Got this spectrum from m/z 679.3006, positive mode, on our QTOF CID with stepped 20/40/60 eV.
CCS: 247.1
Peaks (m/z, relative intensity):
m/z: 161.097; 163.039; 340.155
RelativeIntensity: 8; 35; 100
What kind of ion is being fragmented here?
[2M+H]+
Which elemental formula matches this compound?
C20H21NO4
Output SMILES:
C(=O)(c1cccc(CC(=O)O)c1)N1CCCC1c1cccc(OC)c1
